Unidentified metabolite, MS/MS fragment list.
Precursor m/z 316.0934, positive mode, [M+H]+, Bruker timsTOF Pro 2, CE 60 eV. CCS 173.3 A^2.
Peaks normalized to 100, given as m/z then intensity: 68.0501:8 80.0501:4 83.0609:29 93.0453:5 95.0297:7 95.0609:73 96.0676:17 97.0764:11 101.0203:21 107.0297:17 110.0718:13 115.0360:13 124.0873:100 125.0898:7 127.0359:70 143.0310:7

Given [M+H]+, one obtains M = 316.0934 - 1.0073 = 315.0861 Da.
Of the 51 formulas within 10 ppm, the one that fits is C13H15F2N3O2S (+2.6 ppm, RDBE 7).
The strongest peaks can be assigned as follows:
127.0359 C7H5F2+, loss of C6H11N3O2S
124.0873 C6H10N3+, loss of C7H6F2O2S
115.0360 C6H5F2+, loss of C7H11N3O2S
110.0718 C5H8N3+, loss of C8H8F2O2S
107.0297 C7H4F+, loss of C6H12FN3O2S
97.0764 C5H9N2+, loss of C8H7F2NO2S
95.0609 C5H7N2+, loss of C8H9F2NO2S
95.0297 C6H4F+, loss of C7H12FN3O2S
83.0609 C4H7N2+, loss of C9H9F2NO2S
Here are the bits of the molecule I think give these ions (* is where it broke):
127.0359 *c1cc(F)c(C)cc1F
124.0873 *N(C)Cc1cnn(C)c1
115.0360 *c1cc(F)c(*)cc1F
97.0764 *Cc1cnn(C)c1
Output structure Cc1cc(F)c(S(=O)(=O)N(C)Cc2cnn(C)c2)cc1F, formula C13H15F2N3O2S.
